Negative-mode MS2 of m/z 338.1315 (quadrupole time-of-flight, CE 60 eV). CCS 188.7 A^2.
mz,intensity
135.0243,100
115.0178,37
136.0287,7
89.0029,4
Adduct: [M-H]-
Neutral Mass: 339.1383
Precursor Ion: C19H17FN3O2-
Fragments: 115.0178 C8H3O-
Formula: C19H18FN3O2
Rdbe: 12
Groups: amide; benzene ring; pyridine; piperidine; furan; aryl fluoride
Smiles: O=C(NC1CCN(c2ccccn2)CC1)c1cc2cc(F)ccc2o1
